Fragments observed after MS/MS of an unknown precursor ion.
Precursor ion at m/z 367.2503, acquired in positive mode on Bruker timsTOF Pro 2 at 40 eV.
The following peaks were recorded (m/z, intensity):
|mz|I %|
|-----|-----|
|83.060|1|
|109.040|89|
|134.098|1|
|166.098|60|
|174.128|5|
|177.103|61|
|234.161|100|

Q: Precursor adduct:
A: [M+H]+
Q: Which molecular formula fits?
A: C22H30N4O
Q: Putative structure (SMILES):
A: C(NC(=O)c1cnn(C2CCCC2)c1C)C(C)N1CCc2ccccc2C1
